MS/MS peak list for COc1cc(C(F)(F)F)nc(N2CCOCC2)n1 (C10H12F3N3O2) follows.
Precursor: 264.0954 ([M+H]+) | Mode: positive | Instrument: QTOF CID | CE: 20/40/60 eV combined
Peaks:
msms = [(264.097,100,"C10H13F3N3O2+"),(220.070,39,"C8H9F3N3O+"),(177.028,31,"C6H4F3N2O+"),(83.061,6,"C4H7N2+"),(134.022,6),(143.042,4),(200.064,3),(204.039,3,"C7H5F3N3O+"),(246.085,3,"C10H11F3N3O+")]
